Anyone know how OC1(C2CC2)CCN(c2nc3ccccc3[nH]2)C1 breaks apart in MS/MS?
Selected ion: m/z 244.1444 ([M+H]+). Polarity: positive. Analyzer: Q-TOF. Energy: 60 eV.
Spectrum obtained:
118.0532 | 100
92.0500 | 30
91.0422 | 29
184.0886 | 27
133.0638 | 26
77.0393 | 22
146.0714 | 21
169.0766 | 19
90.0343 | 16
170.0723 | 16
196.0872 | 15
91.0547 | 13
CCS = 156.9
